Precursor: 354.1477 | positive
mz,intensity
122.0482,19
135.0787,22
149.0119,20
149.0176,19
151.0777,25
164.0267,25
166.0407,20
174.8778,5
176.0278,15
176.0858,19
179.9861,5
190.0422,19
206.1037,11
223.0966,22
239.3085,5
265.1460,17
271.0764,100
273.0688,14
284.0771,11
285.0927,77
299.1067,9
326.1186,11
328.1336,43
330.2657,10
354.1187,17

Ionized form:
[M+H]+
Computed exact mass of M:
353.1409
What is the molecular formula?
C16H23N3O4S
Molecular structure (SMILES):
Cc1ccccc1N(CC(=O)N1CCC(C(N)=O)CC1)S(C)(=O)=O
Instrument:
Bruker timsTOF Pro 2
Which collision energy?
40 eV
Collision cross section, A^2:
266.9
